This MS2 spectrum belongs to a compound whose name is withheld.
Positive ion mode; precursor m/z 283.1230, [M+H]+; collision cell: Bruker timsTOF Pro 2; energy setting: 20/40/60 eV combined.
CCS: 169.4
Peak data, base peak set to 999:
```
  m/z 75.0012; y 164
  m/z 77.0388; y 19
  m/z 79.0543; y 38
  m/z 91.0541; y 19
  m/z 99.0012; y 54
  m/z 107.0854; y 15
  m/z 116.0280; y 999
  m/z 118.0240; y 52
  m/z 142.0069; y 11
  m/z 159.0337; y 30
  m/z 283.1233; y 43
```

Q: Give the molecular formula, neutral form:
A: C12H18N4O2S
Q: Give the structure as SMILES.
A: Cc1nnc(NC(=O)NC2CC3CC(CO)CC32)s1
